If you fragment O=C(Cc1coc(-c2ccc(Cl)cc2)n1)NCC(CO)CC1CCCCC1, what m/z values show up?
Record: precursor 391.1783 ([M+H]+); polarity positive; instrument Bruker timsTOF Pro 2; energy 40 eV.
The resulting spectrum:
220.0163 100 "C11H7ClNO2+" / 95.0861 75 "C7H11+" / 81.0702 70 "C6H9+" / 192.0218 60 "C10H7ClNO+" / 137.0162 39 / 164.0263 27 "C9H7ClN+" / 138.9953 23
Ion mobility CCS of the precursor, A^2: 204.9
